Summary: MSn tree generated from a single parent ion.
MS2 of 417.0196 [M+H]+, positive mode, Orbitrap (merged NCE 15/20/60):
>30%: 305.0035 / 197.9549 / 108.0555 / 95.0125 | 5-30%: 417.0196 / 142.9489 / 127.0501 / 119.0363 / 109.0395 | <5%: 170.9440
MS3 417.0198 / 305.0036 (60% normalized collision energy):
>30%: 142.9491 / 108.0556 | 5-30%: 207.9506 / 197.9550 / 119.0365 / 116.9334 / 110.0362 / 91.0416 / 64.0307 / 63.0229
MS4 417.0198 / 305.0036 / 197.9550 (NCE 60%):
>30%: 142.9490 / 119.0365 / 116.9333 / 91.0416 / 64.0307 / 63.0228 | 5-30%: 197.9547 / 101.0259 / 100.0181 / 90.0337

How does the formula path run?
C17H14BrN4O4+, minus C5H4O3 gives C12H10BrN4O+, minus C5H5N3 gives C7H5BrNO+
{"formula": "C17H13BrN4O4", "smiles": "Cc1cc(C(=O)NN=Cc2cc(Br)ccc2OC(=O)c2ccco2)n[nH]1"}
